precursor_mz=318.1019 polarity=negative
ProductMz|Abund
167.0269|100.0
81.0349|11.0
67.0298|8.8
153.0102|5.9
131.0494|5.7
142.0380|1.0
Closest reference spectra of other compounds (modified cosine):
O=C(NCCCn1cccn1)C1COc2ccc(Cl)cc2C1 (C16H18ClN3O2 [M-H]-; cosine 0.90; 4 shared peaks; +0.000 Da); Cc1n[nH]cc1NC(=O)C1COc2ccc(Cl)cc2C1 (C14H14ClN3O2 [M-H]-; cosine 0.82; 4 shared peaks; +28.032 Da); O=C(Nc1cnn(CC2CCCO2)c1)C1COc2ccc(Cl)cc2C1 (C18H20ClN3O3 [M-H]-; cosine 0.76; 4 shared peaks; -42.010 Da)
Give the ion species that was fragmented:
[M-H]-
Give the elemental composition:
C16H18ClN3O2
State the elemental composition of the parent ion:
C16H17ClN3O2-
What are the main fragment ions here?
167.0269 C9H8ClO-; 131.0494 C9H7O-; 81.0349 C5H5O-; 67.0298 C3H3N2-
Loss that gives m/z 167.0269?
C7H9N3O
State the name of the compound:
6-chloro-N-[3-(1H-imidazol-1-yl)propyl]-3,4-dihydro-2H-1-benzopyran-3-carboxamide
Elucidated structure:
O=C(NCCCn1ccnc1)C1COc2ccc(Cl)cc2C1
Which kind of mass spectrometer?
Bruker timsTOF Pro 2
CE:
60 eV
Collision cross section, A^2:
178.9
